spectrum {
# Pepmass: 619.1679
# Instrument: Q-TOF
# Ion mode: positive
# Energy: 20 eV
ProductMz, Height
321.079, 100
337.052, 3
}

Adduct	[2M+Na]+
Neutral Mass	298.0888
Formula	C15H14N4OS
